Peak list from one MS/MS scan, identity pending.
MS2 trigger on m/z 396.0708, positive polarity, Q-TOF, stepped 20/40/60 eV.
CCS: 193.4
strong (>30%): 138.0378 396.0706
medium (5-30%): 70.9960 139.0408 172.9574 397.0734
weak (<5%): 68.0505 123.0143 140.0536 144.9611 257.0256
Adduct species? [M+H]+
Calculate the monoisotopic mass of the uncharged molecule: 395.0626
Any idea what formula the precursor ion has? C18H20Cl2N3OS+
Write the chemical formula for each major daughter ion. 138.0378 C7H8NS+
Annotation, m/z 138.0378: C7H8NS+
Interpret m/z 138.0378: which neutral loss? C11H12Cl2N2O
Give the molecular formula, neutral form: C18H19Cl2N3OS
How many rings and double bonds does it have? 10
Moieties: amide; tertiary amine; benzene ring; piperazine; thiazole; aryl chloride
Canonical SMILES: O=C(c1cccc(Cl)c1Cl)N1CCN(Cc2csc(C3CC3)n2)CC1
